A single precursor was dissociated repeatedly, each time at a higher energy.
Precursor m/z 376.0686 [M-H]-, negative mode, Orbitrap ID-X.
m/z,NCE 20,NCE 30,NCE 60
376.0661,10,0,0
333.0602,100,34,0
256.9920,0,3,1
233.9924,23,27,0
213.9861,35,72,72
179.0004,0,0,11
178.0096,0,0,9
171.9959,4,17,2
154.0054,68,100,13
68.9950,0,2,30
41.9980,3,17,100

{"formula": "C15H15ClF3N3O3", "smiles": "CCCCN1C(=O)NC(NC(=O)c2cccc(Cl)c2)(C(F)(F)F)C1=O", "name": "N-[1-butyl-2,5-dioxo-4-(trifluoromethyl)-4-imidazolidinyl]-3-chlorobenzamide"}
